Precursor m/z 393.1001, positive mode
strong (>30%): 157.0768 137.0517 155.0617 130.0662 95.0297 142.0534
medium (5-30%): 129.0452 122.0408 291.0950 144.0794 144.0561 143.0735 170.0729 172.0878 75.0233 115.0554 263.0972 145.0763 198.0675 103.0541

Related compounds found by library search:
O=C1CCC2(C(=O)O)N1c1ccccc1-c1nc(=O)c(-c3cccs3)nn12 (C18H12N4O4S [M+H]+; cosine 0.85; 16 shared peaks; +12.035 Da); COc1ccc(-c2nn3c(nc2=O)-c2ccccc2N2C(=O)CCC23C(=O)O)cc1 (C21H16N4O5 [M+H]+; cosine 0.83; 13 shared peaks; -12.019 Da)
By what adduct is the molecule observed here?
[M+H]+
What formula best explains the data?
C20H13FN4O4
Sum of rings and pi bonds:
16
Elucidated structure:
O=C1CCC2(C(=O)O)N1c1ccccc1-c1nc(=O)c(-c3ccc(F)cc3)nn12
Instrument:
Bruker timsTOF Pro 2
Collision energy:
60 eV
CCS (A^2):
186.6
